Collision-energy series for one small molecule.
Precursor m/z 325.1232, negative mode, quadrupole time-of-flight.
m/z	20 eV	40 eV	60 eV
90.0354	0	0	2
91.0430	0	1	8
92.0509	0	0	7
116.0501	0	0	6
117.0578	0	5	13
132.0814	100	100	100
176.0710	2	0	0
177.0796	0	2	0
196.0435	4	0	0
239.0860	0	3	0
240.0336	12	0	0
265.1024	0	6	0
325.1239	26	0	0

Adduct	[M-H]-
Fragments	240.0336 C10H10NO4S-, 132.0814 C9H10N-
Formula	C15H22N2O4S
Smiles	CC(CC(=O)O)c1ccc(NS(=O)(=O)N2CCCC2C)cc1
